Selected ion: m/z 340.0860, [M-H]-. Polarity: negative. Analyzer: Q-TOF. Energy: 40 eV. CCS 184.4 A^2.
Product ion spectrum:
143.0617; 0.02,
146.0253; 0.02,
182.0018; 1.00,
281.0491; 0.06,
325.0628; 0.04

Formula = C18H16ClN3O2
Smiles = COc1cc(Cl)c(C)cc1NC(=O)c1cccc(-n2cccn2)c1
